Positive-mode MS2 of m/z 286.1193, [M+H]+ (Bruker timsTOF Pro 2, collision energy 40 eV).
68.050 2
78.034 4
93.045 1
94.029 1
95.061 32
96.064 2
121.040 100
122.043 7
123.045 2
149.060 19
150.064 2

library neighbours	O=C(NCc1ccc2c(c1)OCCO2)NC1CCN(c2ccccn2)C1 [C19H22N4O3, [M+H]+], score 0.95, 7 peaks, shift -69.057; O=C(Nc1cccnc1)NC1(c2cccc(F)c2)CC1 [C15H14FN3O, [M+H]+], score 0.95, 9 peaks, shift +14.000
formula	C15H15N3O3
fragments	149.060 C9H9O2+; 121.040 C6H5N2O+; 95.061 C5H7N2+; 78.034 C5H4N+
smiles	O=C(NCc1ccc2c(c1)OCCO2)Nc1cccnc1
